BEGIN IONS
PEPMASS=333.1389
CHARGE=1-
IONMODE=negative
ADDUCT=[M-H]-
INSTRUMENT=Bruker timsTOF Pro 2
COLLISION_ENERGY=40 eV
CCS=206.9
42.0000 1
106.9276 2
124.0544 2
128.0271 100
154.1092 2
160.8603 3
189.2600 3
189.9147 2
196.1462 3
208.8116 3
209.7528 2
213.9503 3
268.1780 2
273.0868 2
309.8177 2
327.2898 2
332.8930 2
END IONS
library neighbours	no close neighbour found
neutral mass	334.1463
formula	C16H22N4O2S
smiles	CCc1nnc(NC(=O)NC(c2ccccc2)C(C)(C)CO)s1
name	3-(5-ethyl-1,3,4-thiadiazol-2-yl)-1-(3-hydroxy-2,2-dimethyl-1-phenylpropyl)urea
